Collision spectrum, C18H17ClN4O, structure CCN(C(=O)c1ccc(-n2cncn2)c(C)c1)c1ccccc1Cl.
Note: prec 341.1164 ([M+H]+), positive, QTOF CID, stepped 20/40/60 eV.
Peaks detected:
**w (≤ 5 %)** 186.068
**m (5–30 %)** 126.011 [C6H5ClN+]	131.061	154.006 [C7H5ClNO+]	277.109 [C16H13N4O+]	313.086 [C16H14ClN4O+]
**s (> 30 %)** 159.080	341.117 [C18H18ClN4O+]
